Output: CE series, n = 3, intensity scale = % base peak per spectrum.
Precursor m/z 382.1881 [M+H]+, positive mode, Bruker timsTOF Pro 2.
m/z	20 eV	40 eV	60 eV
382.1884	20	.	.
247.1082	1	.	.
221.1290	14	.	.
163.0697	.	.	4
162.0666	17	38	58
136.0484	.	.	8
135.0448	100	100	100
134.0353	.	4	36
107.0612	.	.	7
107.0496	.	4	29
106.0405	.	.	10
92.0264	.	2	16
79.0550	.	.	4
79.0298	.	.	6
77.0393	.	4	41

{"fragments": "221.1290 C12H17N2O2+, 162.0666 C8H8N3O+, 135.0448 C8H7O2+, 134.0353 C6H4N3O+, 107.0496 C7H7O+, 77.0393 C6H5+", "formula": "C20H23N5O3", "smiles": "C(=O)(Nc1cnc(C2CC2)nc1)N1CCN(C(=O)c2ccc(OC)cc2)CC1", "name": "N-(2-cyclopropylpyrimidin-5-yl)-4-(4-methoxybenzoyl)piperazine-1-carboxamide"}
